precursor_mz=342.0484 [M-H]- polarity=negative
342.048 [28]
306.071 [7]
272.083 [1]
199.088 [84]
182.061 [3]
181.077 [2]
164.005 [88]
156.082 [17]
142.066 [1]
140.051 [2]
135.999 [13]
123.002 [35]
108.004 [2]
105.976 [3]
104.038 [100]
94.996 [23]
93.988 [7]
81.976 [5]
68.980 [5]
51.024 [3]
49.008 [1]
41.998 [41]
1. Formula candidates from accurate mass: C8H14ClF4N3O5 (-0.4 ppm), C10H5F4N9O (+1.0 ppm), C15H13N5OS2 (-1.4 ppm), C10H14FNO11 (+1.7 ppm), C17H14ClN3OS (+3.1 ppm); 55 CHNOPSFCl formulas within 5 ppm
2. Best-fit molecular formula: C17H14ClN3OS
3. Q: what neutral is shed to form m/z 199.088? C5H2ClNS
4. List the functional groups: amide; aniline nitrogen; benzene ring; thiophene; aryl chloride
5. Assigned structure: O=C(CNc1cccc2ccccc12)NN=Cc1ccc(Cl)s1
6. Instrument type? Orbitrap ID-X, MSn scans merged into one pseudo-MS2
7. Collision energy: stepped or merged NCE 20/30/40/60
